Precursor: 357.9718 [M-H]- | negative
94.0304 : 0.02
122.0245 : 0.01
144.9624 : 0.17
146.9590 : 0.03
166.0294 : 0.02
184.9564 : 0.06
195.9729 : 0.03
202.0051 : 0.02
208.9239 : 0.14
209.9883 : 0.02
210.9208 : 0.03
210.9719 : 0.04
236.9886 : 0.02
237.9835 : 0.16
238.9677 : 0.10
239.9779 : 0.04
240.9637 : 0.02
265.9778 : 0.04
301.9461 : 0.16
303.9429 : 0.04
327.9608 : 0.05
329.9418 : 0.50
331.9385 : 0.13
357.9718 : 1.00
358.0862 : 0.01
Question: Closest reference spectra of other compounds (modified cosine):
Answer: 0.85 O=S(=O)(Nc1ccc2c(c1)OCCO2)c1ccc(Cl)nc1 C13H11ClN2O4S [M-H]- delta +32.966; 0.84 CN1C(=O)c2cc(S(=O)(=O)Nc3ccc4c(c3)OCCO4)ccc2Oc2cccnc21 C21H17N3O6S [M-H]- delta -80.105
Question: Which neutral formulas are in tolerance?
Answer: C14H11Cl2NO4S (+1.4 ppm), C10H6F5N3O2S2 (-8.6 ppm), C10H7Cl2N7O2S (+8.9 ppm); 116 CHNOPSFCl formulas within 10 ppm
Question: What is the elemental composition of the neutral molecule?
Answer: C14H11Cl2NO4S
Question: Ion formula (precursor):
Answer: C14H10Cl2NO4S-
Question: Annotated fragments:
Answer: 329.9418 C12H6Cl2NO4S-; 301.9461 C11H6Cl2NO3S-; 144.9624 C6H3Cl2-
Question: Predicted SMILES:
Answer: O=S(=O)(Nc1ccc2c(c1)OCCO2)c1cc(Cl)cc(Cl)c1
Question: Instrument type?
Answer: Bruker timsTOF Pro 2
Question: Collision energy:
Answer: 20/40/60 eV combined
Question: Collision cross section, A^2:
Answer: 176.5
